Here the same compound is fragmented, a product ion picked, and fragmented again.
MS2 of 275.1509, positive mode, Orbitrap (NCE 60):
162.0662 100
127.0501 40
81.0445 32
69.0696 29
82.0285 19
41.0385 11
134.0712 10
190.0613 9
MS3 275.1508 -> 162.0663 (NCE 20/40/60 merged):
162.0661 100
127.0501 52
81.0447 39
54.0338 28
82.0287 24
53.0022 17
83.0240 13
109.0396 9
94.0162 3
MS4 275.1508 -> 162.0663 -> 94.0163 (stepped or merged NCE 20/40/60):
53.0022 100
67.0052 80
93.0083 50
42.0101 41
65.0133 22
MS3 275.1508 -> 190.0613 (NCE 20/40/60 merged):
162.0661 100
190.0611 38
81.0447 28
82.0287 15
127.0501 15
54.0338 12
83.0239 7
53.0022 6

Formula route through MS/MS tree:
C14H19N4O2+ -(C6H11NO)-> C8H8N3O+
C14H19N4O2+ -(C5H11N)-> C9H8N3O2+
{"adduct": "[M+H]+", "formula": "C14H18N4O2", "smiles": "COc1ccc2nc(C)c(C(=O)N3CCCCC3)n2n1"}
